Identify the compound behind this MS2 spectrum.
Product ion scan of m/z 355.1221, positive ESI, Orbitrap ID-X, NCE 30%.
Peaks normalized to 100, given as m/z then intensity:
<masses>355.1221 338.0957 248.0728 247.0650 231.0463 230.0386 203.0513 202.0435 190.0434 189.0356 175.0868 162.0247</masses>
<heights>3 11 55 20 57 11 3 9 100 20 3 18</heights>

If [M+H]+ is correct, the neutral compound is 355.1221 - 1.0073 = 354.1148 Da.
formula_candidates=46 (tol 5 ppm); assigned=C18H18N4O2S; error=-0.6 ppm; rdbe=12
Given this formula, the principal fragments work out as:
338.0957 C18H16N3O2S+, loss of ammonia (H3N)
247.0650 C11H11N4OS+, loss of C7H8O
230.0386 C11H8N3OS+, loss of C7H11NO
202.0435 C10H8N3S+, loss of C8H11NO2
190.0434 C9H8N3S+, loss of C9H11NO2
So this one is A2ti-2, C18H18N4O2S, with SMILES Cc1ccccc1OCc1nnc(SCC(N)=O)n1-c1ccccc1.
